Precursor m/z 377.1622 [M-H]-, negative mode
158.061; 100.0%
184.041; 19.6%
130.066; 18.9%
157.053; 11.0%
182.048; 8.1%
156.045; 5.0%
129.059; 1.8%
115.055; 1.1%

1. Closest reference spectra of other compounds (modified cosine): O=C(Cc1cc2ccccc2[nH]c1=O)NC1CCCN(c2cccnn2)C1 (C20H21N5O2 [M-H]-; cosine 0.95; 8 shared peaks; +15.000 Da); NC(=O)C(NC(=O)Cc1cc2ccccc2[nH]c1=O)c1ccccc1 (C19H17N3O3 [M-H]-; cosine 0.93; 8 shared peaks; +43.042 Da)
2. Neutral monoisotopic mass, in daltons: 378.1692
3. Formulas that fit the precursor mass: C21H22N4O3 (+0.8 ppm), C11H20F2N10O3 (+1.8 ppm), C13H23FN6O6 (+8.4 ppm); 86 CHNOPSFCl formulas within 10 ppm
4. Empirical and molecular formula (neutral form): C21H22N4O3
5. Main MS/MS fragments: 184.041 C11H6NO2-, 182.048 C11H6N2O-, 158.061 C10H8NO-, 156.045 C10H6NO-, 130.066 C9H8N-
6. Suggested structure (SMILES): O=C(Cc1cc2ccccc2[nH]c1=O)NCc1ccnc(N2CCOCC2)c1
7. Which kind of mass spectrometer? Bruker timsTOF Pro 2
8. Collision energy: 60 eV
9. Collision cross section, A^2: 188.8
